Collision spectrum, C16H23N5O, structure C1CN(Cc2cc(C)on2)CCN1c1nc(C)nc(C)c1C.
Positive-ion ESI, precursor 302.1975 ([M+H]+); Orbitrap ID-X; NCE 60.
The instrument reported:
strong (>30%): 137.107 164.118
medium (5-30%): 80.049 82.065 121.076 149.107 150.102 162.102 190.134 205.145
